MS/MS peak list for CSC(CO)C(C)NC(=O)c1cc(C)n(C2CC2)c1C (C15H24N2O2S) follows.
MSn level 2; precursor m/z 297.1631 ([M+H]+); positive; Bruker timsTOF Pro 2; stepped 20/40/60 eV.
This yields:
- Large, 30-100%: 162.0926
- Medium, 5-30%: 77.0392, 120.0451, 121.0530
- Small, 0-5%: 91.0547, 93.0573, 118.0702, 119.0736, 122.0610, 134.0982, 279.1512
Ion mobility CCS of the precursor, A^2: 172.3
